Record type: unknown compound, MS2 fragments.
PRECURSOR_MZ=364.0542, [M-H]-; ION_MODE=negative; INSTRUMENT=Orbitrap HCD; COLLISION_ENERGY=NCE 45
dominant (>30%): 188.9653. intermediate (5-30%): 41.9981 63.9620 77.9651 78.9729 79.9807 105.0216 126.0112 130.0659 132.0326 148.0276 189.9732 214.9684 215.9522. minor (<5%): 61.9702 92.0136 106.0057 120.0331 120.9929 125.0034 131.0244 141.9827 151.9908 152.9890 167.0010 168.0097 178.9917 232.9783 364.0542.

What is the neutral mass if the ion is [M-H]-? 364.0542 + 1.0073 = 365.0615 Da.
Q: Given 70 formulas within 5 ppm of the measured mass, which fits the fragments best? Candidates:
C14H15N5O3S2 -0.4 ppm, 95%
C12H17FN3O5PS +1.2 ppm, 100%
C11H13F2N5O5S +2.5 ppm, 100%
C16H16ClN3O3S +3.8 ppm, 100%
Fragment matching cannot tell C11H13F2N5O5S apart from C16H16ClN3O3S; the correct formula is C16H16ClN3O3S (+3.8 ppm, RDBE 10).
Peak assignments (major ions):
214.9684 C7H4ClN2O2S-, loss of C9H11NO
189.9732 C6H5ClNO2S-, loss of C10H10N2O
126.0112 C6H5ClN-, loss of C10H10N2O3S
79.9807 H2NO2S-, loss of C16H13ClN2O
78.9729 HNO2S-, loss of C16H14ClN2O
77.9651 NO2S-, loss of C16H15ClN2O
41.9981 CNO-, loss of C15H15ClN2O2S; cyanate
Fragmentation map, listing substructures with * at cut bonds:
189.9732 *c1ccc(Cl)c(S(N)(=O)=O)c1
79.9807 *S(N)(=O)=O
78.9729 *S(N)(=O)=O
77.9651 *S(N)(=O)=O
So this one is Indapamide, C16H16ClN3O3S, with SMILES c12ccccc1CC(C)N2NC(=O)c1ccc(Cl)c(S(N)(=O)=O)c1.
What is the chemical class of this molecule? Benzenesulfonamides
